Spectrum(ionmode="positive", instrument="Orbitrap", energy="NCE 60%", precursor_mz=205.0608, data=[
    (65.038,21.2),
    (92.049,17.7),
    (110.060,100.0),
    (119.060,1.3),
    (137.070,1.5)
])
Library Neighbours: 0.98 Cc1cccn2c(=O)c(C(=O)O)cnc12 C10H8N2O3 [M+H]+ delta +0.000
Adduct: [M+H]+
Formula: C10H8N2O3
Rdbe: 8
Smiles: c1(=O)c(C(=O)O)cnc2ccc(C)cn12
